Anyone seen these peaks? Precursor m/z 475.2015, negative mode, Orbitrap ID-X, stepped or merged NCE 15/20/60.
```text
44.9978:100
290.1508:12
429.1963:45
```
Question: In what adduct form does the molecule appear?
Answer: [M+HCOO]-
Question: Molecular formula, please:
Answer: C22H30N4O3S
Question: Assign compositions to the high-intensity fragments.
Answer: 429.1963 C22H29N4O3S-; 290.1508 C15H20N3O3-
Question: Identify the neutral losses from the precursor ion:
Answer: CH2O2 (formic acid from the adduct) to 429.1963
Question: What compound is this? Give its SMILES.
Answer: Cc1ccc(C(CN2CCOCC2)NC(=O)C(=O)NCCc2sc(C)nc2C)cc1
